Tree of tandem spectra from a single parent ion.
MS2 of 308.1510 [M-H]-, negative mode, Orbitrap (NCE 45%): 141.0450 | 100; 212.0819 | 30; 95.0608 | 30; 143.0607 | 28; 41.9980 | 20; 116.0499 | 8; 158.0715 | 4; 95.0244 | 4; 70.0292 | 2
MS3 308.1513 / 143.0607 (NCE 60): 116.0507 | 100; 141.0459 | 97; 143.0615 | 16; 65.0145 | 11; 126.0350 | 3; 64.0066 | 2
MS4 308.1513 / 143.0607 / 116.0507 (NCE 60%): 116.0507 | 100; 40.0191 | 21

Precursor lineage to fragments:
C17H18N5O-, minus C8H11N3O gives C9H7N2-, minus CHN gives C8H6N-
1. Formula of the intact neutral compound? C17H19N5O
2. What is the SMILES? Cc1cc(C)n(CCC(=O)NN=Cc2c[nH]c3ccccc23)n1
3. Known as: 3-(3,5-dimethyl-1H-pyrazol-1-yl)-N'-(1H-indol-3-ylmethylene)propanohydrazide
